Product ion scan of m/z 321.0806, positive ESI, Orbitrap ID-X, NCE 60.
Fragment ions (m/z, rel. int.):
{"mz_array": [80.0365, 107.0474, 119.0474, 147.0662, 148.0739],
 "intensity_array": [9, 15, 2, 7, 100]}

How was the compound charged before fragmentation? [M+H]+. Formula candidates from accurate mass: C9H13F5N4OS (+0.9 ppm), C14H13FN4O2S (-3.1 ppm), C13H18Cl2F4 (+3.6 ppm); 36 CHNOPSFCl formulas within 5 ppm. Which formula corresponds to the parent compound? C14H13FN4O2S. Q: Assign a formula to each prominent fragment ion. 148.0739 C7H8N4+; 147.0662 C7H7N4+. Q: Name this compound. 4-FLUORO-3-METHYL-N-{2-METHYL-[1,2,4]TRIAZOLO[1,5-A]PYRIDIN-8-YL}BENZENE-1-SULFONAMIDE. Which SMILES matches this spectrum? O=S(=O)(Nc1cccn2nc(C)nc12)c1ccc(F)c(C)c1.
